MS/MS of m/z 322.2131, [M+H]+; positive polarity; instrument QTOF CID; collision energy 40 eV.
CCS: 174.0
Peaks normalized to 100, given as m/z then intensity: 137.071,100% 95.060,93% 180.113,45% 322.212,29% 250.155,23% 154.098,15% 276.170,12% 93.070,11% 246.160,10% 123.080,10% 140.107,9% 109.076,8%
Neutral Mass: 321.2052
Formula: C17H27N3O3
Smiles: CCOC1CC(NC(=O)CCc2cncn2C)C12CCOCC2
